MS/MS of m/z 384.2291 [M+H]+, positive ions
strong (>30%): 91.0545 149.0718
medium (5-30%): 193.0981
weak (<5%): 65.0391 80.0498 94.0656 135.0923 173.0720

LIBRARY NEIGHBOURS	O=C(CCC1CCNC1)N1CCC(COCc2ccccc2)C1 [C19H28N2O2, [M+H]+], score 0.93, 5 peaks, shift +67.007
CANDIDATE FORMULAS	C20H34NO4P (-1.9 ppm), C22H29N3O3 (+2.4 ppm), C16H34ClN3O5 (+8.2 ppm); 48 CHNOPSFCl formulas within 10 ppm
FORMULA	C22H29N3O3
GROUPS	amide; alcohol; benzene ring; pyrazole
SMILES	CC1Cc2c(C(=O)N(Cc3ccccc3)CC3(CO)CC3)nn(C)c2C(C)O1
INSTRUMENT	Bruker timsTOF Pro 2
COLLISION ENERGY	60 eV
CCS	196.3
